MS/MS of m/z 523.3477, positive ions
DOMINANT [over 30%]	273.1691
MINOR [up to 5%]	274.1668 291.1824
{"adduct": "[2M+Na]+", "formula": "C13H22N4O", "precursor_ion": "C26H44N8NaO2+", "rdbe": "5", "instrument": "Bruker timsTOF Pro 2", "collision_energy": "20 eV", "ccs": "225.0"}
